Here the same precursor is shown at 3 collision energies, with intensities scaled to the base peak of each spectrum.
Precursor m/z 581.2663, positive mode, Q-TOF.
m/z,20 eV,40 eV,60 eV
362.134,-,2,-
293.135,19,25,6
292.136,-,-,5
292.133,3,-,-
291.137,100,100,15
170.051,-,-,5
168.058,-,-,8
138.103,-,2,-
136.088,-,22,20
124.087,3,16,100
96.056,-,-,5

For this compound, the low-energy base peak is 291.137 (C15H20ClN4+) and the high-energy base peak is 124.087 (C6H10N3+).
Precursor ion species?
[2M+H]+
Empirical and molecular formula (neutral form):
C15H19ClN4
Output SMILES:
CCc1ccc(NCc2nnc3n2CCCC3)cc1Cl
